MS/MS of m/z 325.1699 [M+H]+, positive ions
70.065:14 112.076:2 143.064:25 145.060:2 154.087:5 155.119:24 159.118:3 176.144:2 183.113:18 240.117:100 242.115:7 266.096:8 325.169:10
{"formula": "C15H24N4O2S", "fragments": "266.096 C12H16N3O2S+, 240.117 C11H18N3OS+, 183.113 C9H15N2O2+, 155.119 C8H15N2O+, 154.087 C8H12NO2+, 143.064 C6H11N2S+, 70.065 C4H8N+", "diagnostic_ions": "70.065 = pyrrolinium (proline/pyrrolidine immonium)", "groups": "amide; urea; pyrrolidine; thiazole", "name": "(2S)-N1-(propan-2-yl)-N2-[5-(propan-2-yl)-1,3-thiazol-2-yl]pyrrolidine-1,2-dicarboxamide", "smiles": "CC(C)NC(=O)N1CCCC1C(=O)Nc1ncc(C(C)C)s1", "instrument": "Bruker timsTOF Pro 2", "collision_energy": "20 eV", "ccs": "181.6"}
